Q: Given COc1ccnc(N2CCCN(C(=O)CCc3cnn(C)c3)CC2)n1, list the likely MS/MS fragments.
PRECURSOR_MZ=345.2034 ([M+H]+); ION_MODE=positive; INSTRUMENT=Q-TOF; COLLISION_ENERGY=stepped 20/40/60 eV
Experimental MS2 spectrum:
mz,intensity,formula
95.061,45,C5H7N2+
109.040,10,C5H5N2O+
137.072,2,C7H9N2O+
138.067,21,C6H8N3O+
152.082,29,C7H10N3O+
166.098,36,C8H12N3O+
194.129,3,C10H16N3O+
209.140,29,C10H17N4O+
345.204,100,C17H25N6O2+
